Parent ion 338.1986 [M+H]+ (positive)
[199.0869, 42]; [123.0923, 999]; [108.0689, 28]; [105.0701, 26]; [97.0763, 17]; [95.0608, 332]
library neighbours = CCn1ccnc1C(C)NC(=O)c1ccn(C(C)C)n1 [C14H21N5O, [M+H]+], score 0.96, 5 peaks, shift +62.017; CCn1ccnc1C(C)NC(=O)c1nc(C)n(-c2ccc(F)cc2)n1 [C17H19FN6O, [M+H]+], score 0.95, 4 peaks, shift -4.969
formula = C19H23N5O
precursor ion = C19H24N5O+
smiles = CCn1ccnc1C(C)NC(=O)c1ccn(CCc2ccccc2)n1
instrument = Bruker timsTOF Pro 2
collision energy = 40 eV
ccs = 185.5
